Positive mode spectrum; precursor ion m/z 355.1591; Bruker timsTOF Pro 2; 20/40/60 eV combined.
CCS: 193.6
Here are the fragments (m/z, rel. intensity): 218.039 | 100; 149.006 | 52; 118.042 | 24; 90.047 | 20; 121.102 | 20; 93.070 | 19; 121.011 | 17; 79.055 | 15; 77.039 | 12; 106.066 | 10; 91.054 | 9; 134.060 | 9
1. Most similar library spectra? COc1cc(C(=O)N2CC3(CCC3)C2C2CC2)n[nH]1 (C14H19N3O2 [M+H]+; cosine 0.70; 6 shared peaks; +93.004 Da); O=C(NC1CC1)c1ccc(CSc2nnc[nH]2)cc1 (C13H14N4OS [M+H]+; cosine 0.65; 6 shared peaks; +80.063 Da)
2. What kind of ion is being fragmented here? [M+H]+
3. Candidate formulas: C19H22N4OS (+1.1 ppm), C13H25Cl2FN6 (+4.6 ppm), C23H24ClF (-9.1 ppm), C17H32Cl2OS (-9.2 ppm); 66 CHNOPSFCl formulas within 10 ppm
4. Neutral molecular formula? C19H22N4OS
5. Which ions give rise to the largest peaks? 218.039 C10H8N3OS+; 149.006 C8H5OS+; 121.102 C9H13+; 93.070 C7H9+; 90.047 C7H6+
6. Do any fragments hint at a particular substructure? 91.054 = benzyl/tropylium; 77.039 = phenyl
7. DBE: 11
8. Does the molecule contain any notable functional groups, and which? amide; thioether; benzene ring
9. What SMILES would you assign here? O=C(c1ccc(CSc2nnc[nH]2)cc1)N1CC2(CCC2)C1C1CC1
